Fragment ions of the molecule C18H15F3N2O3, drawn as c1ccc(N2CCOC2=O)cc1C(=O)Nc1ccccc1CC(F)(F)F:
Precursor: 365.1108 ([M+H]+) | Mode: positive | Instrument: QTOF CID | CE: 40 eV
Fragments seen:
| m/z | rel. int. | ion |
|---|---|---|
| 91.0550 | 6 |  |
| 106.0657 | 6 |  |
| 117.0582 | 3 |  |
| 118.0655 | 4 | C8H8N+ |
| 120.0813 | 3 | C8H10N+ |
| 134.0607 | 6 |  |
| 154.0471 | 3 |  |
| 162.0557 | 29 |  |
| 164.0714 | 5 |  |
| 182.0421 | 2 |  |
| 190.0509 | 100 | C10H8NO3+ |
| 233.1082 | 3 |  |
| 277.0978 | 3 |  |
| 297.1046 | 5 |  |
| 347.1005 | 2 | C18H14F3N2O2+ |
Ion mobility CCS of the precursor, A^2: 179.8
